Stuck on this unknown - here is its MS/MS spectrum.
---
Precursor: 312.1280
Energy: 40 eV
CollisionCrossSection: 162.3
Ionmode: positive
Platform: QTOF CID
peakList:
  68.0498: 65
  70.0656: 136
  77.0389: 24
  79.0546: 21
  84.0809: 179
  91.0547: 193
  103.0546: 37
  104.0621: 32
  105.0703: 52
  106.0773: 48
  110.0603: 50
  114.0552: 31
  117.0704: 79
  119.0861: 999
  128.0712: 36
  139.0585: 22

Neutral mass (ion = [M+H]+): 312.1280 - 1.0073 = 311.1207 Da.
There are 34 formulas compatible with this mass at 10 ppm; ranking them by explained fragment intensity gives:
C15H21NO4S +5.1 ppm, 100%
C12H17N5O5 -7.2 ppm, 100%
C14H19FN3O2P +2.7 ppm, 99%
C13H15F2N5O2 +4.3 ppm, 99%
Fragment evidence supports C15H21NO4S and C12H17N5O5 equally; accepted formula C15H21NO4S at +5.1 ppm with RDBE 6.
Fragment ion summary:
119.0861 C9H11+, loss of C6H11NO4S
117.0704 C9H9+, loss of C6H13NO4S
110.0603 C6H8NO+, loss of C9H14O3S
105.0703 C8H9+, loss of C7H13NO4S
84.0809 C5H10N+, loss of C10H12O4S
70.0656 C4H8N+, loss of C11H14O4S
68.0498 C4H6N+, loss of C11H16O4S
Substructures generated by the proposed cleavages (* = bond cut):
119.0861 *c1c(C)cc(C)cc1C
117.0704 *c1c(C)cc(C)cc1C
110.0603 *C(=O)CCN(*)C1CC1
84.0809 *CCN(*)C1CC1
The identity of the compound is Cc1cc(C)c(S(=O)(=O)N(CCC(=O)O)C2CC2)c(C)c1, formula C15H21NO4S.
